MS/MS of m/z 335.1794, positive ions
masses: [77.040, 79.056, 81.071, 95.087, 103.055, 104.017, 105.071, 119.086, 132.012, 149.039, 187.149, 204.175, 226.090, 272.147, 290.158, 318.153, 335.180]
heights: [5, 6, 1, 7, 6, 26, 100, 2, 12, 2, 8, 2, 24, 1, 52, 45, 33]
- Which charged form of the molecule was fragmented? [M+H]+
- Possible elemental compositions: C18H26N2O2S (+1.9 ppm), C15H24F2N2O4 (+5.1 ppm), C11H26F3N4O2P (-7.3 ppm); 40 CHNOPSFCl formulas within 10 ppm
- MolecularFormula: C18H26N2O2S
- Best-matching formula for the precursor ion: C18H27N2O2S+
- What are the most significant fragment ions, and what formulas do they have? 318.153 C18H24NO2S+; 290.158 C17H24NOS+; 226.090 C11H16NO2S+; 187.149 C14H19+; 132.012 C4H6NO2S+; 105.071 C8H9+; 104.017 C3H6NOS+; 95.087 C7H11+
- Loss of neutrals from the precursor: H3N (ammonia) to 318.153; CH3NO (formamide (or NH3 + CO)) to 290.158
- Resolved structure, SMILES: Cc1cccc(C2(CNC(=O)CSCC(N)=O)CCCCC2)c1
- Compound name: 2-[(carbamoylmethyl)sulfanyl]-N-{[1-(3-methylphenyl)cyclohexyl]methyl}acetamide
- Instrument: Bruker timsTOF Pro 2
- Collision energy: stepped 20/40/60 eV
- CCS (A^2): 185.8
